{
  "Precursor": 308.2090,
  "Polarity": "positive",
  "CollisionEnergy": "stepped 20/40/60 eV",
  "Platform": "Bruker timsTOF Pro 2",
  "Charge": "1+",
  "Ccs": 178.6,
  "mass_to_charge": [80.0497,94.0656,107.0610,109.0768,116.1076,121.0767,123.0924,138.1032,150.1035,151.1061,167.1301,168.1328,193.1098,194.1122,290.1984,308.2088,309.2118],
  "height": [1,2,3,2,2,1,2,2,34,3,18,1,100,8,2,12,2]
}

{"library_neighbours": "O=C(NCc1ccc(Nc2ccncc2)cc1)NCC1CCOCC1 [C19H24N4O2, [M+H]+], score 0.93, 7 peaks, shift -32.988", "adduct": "[M+H]+", "candidate_formulas": "C13H30N3O3P (-2.5 ppm), C15H25N5O2 (+2.9 ppm), C14H30ClN3O2 (-3.0 ppm), C12H29N5O2S (-8.0 ppm); 9 CHNOPSFCl formulas within 10 ppm", "formula": "C15H25N5O2", "fragments": "193.1098 C9H13N4O+, 167.1301 C8H15N4+, 150.1035 C8H12N3+", "rdbe": "6", "smiles": "Cc1cc(CNC(=O)NCCC2(O)CCC2)nc(N(C)C)n1"}
